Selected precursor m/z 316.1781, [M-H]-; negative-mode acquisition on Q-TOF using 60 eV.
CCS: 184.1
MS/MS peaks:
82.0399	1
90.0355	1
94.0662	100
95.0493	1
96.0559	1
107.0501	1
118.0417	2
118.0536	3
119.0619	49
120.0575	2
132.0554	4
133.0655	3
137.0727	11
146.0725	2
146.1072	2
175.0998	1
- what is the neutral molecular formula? C16H23N5O2
- What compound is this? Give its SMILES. Cc1cc(C)c(C(=O)NCC2CC(c3nncn3C)CC2O)[nH]1
